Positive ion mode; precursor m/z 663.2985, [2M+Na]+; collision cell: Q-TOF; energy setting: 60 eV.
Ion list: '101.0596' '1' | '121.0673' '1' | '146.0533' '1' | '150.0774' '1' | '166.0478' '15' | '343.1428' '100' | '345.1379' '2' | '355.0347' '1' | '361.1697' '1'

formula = C17H21FN2O3
smiles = COC(=O)CCCNC(=O)N1CC=C(c2ccc(F)cc2)CC1
name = methyl 4-{[4-(4-fluorophenyl)-1,2,3,6-tetrahydropyridine-1-carbonyl]amino}butanoate
